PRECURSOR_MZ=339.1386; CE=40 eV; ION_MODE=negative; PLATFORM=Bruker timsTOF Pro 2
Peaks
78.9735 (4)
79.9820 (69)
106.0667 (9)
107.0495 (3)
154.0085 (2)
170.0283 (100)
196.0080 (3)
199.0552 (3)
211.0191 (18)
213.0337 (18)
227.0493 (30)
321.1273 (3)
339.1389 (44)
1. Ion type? [M-H]-
2. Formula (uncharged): C16H24N2O4S
3. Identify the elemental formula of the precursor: C16H23N2O4S-
4. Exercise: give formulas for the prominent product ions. 227.0493 C9H11N2O3S-; 213.0337 C8H9N2O3S-; 196.0080 C8H6NO3S-; 170.0283 C7H8NO2S-; 106.0667 C7H8N-; 79.9820 H2NO2S-; 78.9735 HNO2S-
5. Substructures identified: amide; alcohol; sulfonamide; benzene ring
6. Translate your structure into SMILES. Cc1c(C(=O)NCC2(O)CCCCCC2)cccc1S(N)(=O)=O
